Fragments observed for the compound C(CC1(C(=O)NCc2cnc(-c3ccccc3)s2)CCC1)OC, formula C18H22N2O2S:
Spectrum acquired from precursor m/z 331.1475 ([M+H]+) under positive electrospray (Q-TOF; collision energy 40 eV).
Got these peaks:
[70.0652, 26] C4H8N+
[70.9953, 33]
[79.0545, 48] C6H7+
[81.0700, 151] C6H9+
[104.0499, 34] C7H6N+
[121.0649, 38] C8H9O+
[130.0660, 25]
[162.0380, 65] C9H8NS+
[174.0381, 1000] C10H8NS+
[176.0344, 44]
Collision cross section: 182.5
